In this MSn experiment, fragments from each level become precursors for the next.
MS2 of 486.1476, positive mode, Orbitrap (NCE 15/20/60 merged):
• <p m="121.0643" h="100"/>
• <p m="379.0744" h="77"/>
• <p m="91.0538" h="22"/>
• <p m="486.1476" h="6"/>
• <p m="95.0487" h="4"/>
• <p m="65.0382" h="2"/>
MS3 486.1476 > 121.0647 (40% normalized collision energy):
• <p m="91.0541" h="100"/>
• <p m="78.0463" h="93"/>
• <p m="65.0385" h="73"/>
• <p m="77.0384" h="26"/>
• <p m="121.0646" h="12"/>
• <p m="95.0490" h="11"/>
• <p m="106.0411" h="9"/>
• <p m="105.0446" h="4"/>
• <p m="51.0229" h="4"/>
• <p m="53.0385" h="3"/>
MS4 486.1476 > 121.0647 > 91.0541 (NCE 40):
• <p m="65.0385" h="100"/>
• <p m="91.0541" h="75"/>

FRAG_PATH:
C27H24N3O4S+ -(C19H15N3O3S)-> C8H9O+ -(CH2O)-> C7H7+
ADDUCT: [M+H]+
FORMULA: C27H23N3O4S
SMILES: C(=O)(CSc1nc2c(oc3ccccc32)c(=O)n1Cc1cccc(OC)c1)NCc1ccccc1
